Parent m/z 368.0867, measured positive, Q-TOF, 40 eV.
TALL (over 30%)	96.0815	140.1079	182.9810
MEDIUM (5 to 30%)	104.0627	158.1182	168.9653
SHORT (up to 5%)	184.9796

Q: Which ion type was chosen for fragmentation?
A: [M+H]+
Q: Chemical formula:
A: C17H22BrNO3
Q: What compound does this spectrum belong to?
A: 3-{1-[3-(2-bromophenyl)propanoyl]piperidin-3-yl}propanoic acid
Q: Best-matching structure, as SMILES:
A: O=C(O)CCC1CCCN(C(=O)CCc2ccccc2Br)C1
